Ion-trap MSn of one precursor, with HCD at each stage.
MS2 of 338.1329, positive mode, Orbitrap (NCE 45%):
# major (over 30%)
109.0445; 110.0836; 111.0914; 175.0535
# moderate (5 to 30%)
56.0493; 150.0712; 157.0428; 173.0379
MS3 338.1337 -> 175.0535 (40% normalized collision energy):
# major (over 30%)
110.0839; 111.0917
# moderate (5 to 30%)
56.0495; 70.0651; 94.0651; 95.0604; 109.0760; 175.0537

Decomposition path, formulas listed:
C16H21FN3O2S+ -(C10H10FN)-> C6H11N2O2S+
Q: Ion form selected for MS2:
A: [M+H]+
Q: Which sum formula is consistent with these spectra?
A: C16H20FN3O2S
Q: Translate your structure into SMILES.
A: Cc1nn(C)c(C)c1S(=O)(=O)N(Cc1ccccc1F)C1CC1
